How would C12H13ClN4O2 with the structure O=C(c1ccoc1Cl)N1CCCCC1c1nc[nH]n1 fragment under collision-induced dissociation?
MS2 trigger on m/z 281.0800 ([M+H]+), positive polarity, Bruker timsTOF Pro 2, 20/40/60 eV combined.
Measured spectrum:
dominant, >30%: 128.9740, 281.0804
intermediate, 5-30%: 72.9842, 86.9633, 136.0871, 179.0932
minor, <5%: 84.0807, 100.9790, 245.1023
